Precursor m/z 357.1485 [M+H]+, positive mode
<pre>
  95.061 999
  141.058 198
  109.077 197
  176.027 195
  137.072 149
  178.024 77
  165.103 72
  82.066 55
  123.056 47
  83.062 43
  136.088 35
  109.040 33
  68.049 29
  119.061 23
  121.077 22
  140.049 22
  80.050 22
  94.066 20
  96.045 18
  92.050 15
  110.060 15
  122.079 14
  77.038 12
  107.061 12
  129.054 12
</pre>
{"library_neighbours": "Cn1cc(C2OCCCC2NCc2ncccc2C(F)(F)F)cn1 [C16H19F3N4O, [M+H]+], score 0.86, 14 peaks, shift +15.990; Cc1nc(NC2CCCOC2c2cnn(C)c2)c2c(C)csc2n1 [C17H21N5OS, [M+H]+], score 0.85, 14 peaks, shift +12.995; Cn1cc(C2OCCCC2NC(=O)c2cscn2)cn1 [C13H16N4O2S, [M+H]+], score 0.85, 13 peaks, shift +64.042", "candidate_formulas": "C19H21ClN4O (+2.3 ppm), C10H22F5N4O2P (+3.3 ppm), C12H24N2O10 (-5.3 ppm); 79 CHNOPSFCl formulas within 10 ppm", "formula": "C19H21ClN4O", "rdbe": "11", "groups": "secondary amine; benzene ring; pyridine; pyrazole; aryl chloride", "smiles": "C1CCC(NCc2cc(Cl)cc3cccnc23)C(c2cnn(C)c2)O1", "instrument": "Bruker timsTOF Pro 2", "collision_energy": "60 eV", "ccs": "182.1"}
